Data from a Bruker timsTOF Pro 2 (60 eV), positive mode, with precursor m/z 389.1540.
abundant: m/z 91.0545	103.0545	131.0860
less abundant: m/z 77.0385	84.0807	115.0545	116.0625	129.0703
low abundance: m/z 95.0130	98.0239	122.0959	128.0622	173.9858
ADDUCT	[M+H]+
FORMULA	C20H24N2O4S
SMILES	O=C(NC1(c2ccccc2)CCC1)c1ccc(S(=O)(=O)N2CCCCC2)o1
